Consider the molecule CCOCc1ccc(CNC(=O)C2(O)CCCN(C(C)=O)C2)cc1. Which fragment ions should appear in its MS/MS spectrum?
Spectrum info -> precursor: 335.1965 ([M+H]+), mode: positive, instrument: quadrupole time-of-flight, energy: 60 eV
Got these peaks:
strong (>30%): 110.0609 [C6H8NO+] 105.0706 [C8H9+] 100.0764 [C5H10NO+] 93.0707 [C7H9+] 91.0548 [C7H7+] 77.0392 [C6H5+]
medium (5-30%): 184.0763 [C12H10NO+] 121.0656 [C8H9O+] 120.0814 [C8H10N+] 119.0736 [C8H9N+] 118.0657 [C8H8N+] 103.0549 [C8H7+] 84.0812 [C5H10N+] 82.0657 [C5H8N+] 79.0552 [C6H7+]
weak (<5%): 156.0811 [C11H10N+] 130.0654 [C9H8N+]
Collision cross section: 170.8
